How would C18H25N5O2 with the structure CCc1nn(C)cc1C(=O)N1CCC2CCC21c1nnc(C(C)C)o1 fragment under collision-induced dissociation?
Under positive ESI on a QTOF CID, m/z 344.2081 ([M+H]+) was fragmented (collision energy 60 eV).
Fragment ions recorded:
ProductMz,Intensity
137.0714,100.0
109.0767,22.8
122.0482,9.1
92.0505,6.0
82.0300,5.1
94.0533,3.9
82.0662,2.5
83.0616,2.3
CCS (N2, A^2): 188.1
